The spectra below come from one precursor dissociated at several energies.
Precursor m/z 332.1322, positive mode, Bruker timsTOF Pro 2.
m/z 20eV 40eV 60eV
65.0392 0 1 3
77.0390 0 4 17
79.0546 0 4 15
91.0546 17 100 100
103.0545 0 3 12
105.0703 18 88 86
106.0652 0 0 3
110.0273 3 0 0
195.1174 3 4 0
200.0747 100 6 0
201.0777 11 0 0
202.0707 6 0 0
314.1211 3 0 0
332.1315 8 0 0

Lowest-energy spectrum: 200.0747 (C9H14NO2S+) on top. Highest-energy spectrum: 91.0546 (C7H7+) on top.
adduct	[M+H]+
formula	C18H21NO3S
smiles	c1(CC(=O)NCCS(=O)(=O)Cc2ccccc2)ccccc1C
